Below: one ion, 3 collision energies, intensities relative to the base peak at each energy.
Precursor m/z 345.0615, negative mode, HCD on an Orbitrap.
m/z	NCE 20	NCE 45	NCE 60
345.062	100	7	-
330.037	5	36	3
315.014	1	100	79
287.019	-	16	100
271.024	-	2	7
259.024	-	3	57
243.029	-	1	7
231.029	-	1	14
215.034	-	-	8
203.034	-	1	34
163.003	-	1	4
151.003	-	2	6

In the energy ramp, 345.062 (C17H13O8-) starts as the base peak and 287.019 (C14H7O7-) ends as it.
Question: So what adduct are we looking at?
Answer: [M-H]-
Question: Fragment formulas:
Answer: 330.037 C16H10O8-; 315.014 C15H7O8-; 287.019 C14H7O7-
Question: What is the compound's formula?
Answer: C17H14O8
Question: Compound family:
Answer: Flavonoids
Question: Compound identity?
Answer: Syringetin
Question: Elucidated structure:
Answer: COc1cc(-c2oc3cc(O)cc(O)c3c(=O)c2O)cc(OC)c1O
Question: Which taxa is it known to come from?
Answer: Pinus halepensis, Pinus brutia
